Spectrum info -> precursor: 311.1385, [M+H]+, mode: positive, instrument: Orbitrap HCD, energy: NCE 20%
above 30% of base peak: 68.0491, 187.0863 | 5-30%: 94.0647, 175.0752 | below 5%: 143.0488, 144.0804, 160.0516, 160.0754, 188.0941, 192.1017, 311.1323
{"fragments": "187.0863 C11H11N2O+; 94.0647 C6H8N+; 68.0491 C4H6N+", "formula": "C18H18N2O3", "smiles": "COc1ccccc1OCC#CCNC(=O)Nc1ccccc1"}
